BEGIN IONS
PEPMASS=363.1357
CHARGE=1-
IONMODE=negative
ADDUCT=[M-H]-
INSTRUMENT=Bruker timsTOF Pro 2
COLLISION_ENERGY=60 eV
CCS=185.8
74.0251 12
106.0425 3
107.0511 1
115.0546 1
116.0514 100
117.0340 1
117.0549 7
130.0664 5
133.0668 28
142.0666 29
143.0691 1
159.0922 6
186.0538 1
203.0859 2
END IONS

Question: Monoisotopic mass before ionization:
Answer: 364.1423
Question: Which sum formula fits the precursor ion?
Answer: C21H19N2O4-
Question: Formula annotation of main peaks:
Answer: 159.0922 C10H11N2-, 142.0666 C10H8N-, 133.0668 C9H9O-, 130.0664 C9H8N-, 116.0514 C8H6N-, 74.0251 C2H4NO2-
Question: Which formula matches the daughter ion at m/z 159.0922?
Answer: C10H11N2-
Question: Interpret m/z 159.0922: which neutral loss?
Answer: C11H8O4
Question: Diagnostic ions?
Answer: 74.0251 = glycinate
Question: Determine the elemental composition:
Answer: C21H20N2O4
Question: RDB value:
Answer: 13
Question: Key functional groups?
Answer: carboxylic acid, amide, benzene ring, indole
Question: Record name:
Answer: 2-[(3,4-dihydro-2H-1-benzopyran-4-yl)formamido]-3-(1H-indol-3-yl)propanoic acid
Question: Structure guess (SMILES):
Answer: c1ccc2c(c1)C(C(=O)NC(Cc1c[nH]c3ccccc13)C(=O)O)CCO2
